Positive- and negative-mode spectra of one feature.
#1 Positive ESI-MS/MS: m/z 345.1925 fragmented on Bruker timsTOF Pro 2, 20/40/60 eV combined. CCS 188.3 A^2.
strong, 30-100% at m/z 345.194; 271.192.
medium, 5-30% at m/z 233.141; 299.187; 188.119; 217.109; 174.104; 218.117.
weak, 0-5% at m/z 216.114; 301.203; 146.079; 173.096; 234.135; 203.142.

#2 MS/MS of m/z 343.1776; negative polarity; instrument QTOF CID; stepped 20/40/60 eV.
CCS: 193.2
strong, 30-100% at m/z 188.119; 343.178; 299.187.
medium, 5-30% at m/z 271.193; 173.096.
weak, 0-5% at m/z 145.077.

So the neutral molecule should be 344.1852 from 345.1925 as [M+H]+, 344.1849 from 343.1776 as [M-H]-.
{"formula": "C18H24N4O3", "fragments": "from the [M-H]- precursor, 299.187 C17H23N4O-, 271.193 C16H23N4-, 188.119 C11H14N3-", "name": "1-[1,3-dimethyl-6-(propan-2-yl)-1H-pyrazolo[3,4-b]pyridine-4-amido]cyclopentane-1-carboxylic acid", "smiles": "Cc1nn(C)c2nc(C(C)C)cc(C(=O)NC3(C(=O)O)CCCC3)c12"}
